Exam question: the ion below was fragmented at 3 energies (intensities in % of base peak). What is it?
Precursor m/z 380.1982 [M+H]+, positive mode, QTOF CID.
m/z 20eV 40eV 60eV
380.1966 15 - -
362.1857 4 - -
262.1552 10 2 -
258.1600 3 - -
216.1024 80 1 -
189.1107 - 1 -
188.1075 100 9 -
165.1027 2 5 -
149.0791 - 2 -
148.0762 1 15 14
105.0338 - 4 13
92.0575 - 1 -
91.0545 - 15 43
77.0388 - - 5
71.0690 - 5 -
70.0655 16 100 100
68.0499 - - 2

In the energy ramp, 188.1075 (C12H14NO+) starts as the base peak and 70.0655 (C4H8N+) ends as it.
{"formula": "C22H25N3O3", "smiles": "O=C(NCCNC(=O)C1CCCN1C(=O)Cc1ccccc1)c1ccccc1"}
